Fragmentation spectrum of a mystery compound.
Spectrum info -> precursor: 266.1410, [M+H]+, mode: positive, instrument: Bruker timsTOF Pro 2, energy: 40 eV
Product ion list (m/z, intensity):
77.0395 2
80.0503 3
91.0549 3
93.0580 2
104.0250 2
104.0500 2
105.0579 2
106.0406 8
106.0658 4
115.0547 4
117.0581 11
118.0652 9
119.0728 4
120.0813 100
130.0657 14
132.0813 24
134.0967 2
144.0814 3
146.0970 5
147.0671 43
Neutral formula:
C15H15N5
Top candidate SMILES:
c1cnccc1C1CCCN(c2cncc(C#N)n2)C1
